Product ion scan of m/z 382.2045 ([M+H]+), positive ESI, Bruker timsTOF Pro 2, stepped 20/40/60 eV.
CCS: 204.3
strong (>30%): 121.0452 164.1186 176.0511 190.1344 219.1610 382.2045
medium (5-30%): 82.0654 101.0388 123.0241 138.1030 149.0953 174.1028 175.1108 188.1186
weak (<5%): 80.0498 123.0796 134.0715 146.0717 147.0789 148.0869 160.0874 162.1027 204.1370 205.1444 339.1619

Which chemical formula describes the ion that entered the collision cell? C21H25FN5O+. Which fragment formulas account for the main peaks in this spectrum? 219.1610 C12H19N4+, 190.1344 C11H16N3+, 164.1186 C9H14N3+. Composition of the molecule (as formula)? C21H24FN5O. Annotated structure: CC(C)c1ccnc(N2CCN(Cc3ncc(-c4ccc(F)cc4)o3)CC2)n1.
